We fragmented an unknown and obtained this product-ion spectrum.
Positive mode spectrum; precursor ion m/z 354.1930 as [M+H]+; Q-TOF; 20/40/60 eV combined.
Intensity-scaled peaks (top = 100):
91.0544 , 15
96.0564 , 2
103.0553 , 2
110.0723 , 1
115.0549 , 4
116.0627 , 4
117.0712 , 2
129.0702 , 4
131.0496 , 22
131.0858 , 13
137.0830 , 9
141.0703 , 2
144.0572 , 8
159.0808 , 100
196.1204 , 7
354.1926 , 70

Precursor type [M+H]+; M(neutral) = 354.1930 - 1.0073 = 353.1857 Da.
35 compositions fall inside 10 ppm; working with C19H23N5O2 (+1.6 ppm; RDBE 11).
Peak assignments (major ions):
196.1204 C8H14N5O+, loss of C11H10O
159.0808 C11H11O+, loss of C8H13N5O
137.0830 C6H9N4+, loss of C13H15NO2
131.0858 C10H11+, loss of C9H13N5O2
131.0496 C9H7O+, loss of C10H17N5O
129.0702 C10H9+, loss of C9H15N5O2
116.0627 C9H8+, loss of C10H16N5O2
115.0549 C9H7+, loss of C10H17N5O2
91.0544 C7H7+, loss of C12H17N5O2
The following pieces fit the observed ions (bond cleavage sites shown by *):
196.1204 *N(C)C(=O)C1Cn2c(C)nnc2CN1
159.0808 *Cc1c(CC)oc2ccccc12
137.0830 *C1Cn2c(C)nnc2CN1
Solution: N-[(2-ethyl-1-benzofuran-3-yl)methyl]-N,3-dimethyl-5H,6H,7H,8H-[1,2,4]triazolo[4,3-a]pyrazine-6-carboxamide (C19H23N5O2), SMILES N1Cc2nnc(C)n2CC1C(=O)N(C)Cc1c(CC)oc2ccccc12.
